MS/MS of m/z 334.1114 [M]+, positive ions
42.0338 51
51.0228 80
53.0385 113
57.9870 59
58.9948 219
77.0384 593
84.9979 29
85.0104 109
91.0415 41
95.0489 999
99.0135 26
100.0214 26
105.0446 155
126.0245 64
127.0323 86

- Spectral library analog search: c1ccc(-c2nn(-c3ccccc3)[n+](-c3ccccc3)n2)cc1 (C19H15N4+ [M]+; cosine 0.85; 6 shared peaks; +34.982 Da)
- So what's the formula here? C18H16N5S+
- Assigned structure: Cc1nc(-[n+]2nc(-c3ccccc3)nn2-c2ccccc2)sc1C
- What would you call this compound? Thiazolyl Blue cation
- Which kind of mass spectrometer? Orbitrap ID-X
- Energy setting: 60% (normalized)
